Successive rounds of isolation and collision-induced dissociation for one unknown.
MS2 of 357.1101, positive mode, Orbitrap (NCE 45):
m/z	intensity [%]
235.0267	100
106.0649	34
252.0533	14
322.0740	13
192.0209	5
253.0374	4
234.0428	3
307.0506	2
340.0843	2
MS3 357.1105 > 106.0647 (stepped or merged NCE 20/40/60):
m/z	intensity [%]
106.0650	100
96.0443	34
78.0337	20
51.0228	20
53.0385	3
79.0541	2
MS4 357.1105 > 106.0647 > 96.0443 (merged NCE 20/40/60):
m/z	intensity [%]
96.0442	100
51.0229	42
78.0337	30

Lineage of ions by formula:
C18H18ClN4O2+ -(C11H10ClN3O2)-> C7H8N+
Question: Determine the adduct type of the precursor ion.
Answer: [M+H]+
Question: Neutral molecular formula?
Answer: C18H17ClN4O2
Question: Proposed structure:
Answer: COc1cc2c(NC(C)c3ccccn3)c(C(N)=O)cnc2cc1Cl
